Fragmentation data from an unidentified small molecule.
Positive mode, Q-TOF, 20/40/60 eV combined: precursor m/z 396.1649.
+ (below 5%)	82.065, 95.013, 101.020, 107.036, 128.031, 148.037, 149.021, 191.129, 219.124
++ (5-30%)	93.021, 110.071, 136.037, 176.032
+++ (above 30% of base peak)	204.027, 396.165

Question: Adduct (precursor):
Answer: [M+H]+
Question: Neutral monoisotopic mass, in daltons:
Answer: 395.1569
Question: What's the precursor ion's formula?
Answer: C18H21F3N5O2+
Question: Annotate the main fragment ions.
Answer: 204.027 C8H5F3NO2+; 176.032 C7H5F3NO+; 110.071 C5H8N3+
Question: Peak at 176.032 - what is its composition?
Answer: C7H5F3NO+
Question: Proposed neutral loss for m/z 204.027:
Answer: C10H16N4
Question: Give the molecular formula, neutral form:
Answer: C18H20F3N5O2
Question: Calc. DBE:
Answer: 10
Question: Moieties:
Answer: amide; pyridine; piperidine; trifluoromethyl
Question: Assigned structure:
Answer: O=C(c1ccc(OCC(F)(F)F)nc1)N1CCC(c2nnc3n2CCC3)CC1
